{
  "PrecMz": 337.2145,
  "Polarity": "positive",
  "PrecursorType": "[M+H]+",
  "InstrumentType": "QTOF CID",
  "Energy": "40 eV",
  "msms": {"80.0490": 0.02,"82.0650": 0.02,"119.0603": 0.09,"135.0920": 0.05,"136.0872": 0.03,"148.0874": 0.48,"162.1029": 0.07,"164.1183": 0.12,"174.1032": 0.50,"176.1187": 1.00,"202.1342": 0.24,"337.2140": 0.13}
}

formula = C19H24N6
smiles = c1cc(N2CCCN(c3ccnc(C4CC4)n3)CC2)nc(C2CC2)n1
